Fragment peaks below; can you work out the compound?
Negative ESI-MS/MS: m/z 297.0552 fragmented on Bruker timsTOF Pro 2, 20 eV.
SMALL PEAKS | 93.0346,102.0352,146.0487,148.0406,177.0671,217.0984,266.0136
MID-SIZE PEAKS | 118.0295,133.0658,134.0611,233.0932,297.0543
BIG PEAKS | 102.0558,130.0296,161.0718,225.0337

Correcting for [M-H]-, the parent compound comes out at 297.0552 + 1.0073 = 298.0625 Da.
Against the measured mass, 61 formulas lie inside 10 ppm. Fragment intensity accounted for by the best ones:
C12H14N2O5S +0.4 ppm, 100%
C14H11N4O2P +1.7 ppm, 96%
C13H16ClN2O2P -4.4 ppm, 97%
Result: C12H14N2O5S (+0.4 ppm, RDBE 7). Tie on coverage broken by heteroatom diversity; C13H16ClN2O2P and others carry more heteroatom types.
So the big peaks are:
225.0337 C9H9N2O3S-, loss of C3H4O2
134.0611 C8H8NO-, loss of C4H5NO4S
130.0296 C8H4NO-, loss of C4H9NO4S
118.0295 C7H4NO-, loss of C5H9NO4S
102.0558 C4H8NO2-, loss of C8H5NO3S
Identity: 3-[N-methyl(1,2-benzoxazol-3-yl)methanesulfonamido]propanoic acid, C12H14N2O5S, structure c1cccc2onc(CS(=O)(=O)N(C)CCC(=O)O)c12.
